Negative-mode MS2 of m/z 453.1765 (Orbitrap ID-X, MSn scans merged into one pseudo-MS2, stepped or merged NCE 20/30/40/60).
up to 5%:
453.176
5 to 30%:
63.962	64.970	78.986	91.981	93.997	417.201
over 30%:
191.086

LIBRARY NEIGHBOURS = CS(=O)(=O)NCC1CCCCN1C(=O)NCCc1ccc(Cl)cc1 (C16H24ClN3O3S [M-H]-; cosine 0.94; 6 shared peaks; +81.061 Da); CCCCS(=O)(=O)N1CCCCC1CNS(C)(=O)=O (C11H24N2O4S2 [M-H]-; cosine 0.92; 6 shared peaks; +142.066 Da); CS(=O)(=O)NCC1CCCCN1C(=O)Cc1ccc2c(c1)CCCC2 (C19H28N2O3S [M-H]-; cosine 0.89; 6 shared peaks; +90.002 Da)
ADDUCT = [M+Cl]-
FORMULA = C18H34N4O3S2
FRAGMENTS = 417.201 C18H33N4O3S2-, 191.086 C7H15N2O2S-, 93.997 CH4NO2S-, 91.981 CH2NO2S-, 78.986 CH3O2S-, 64.970 HO2S-, 63.962 O2S-
SMILES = CS(=O)(=O)NCC1CCCCN1C(=O)NCC1(N2CCSCC2)CCCC1
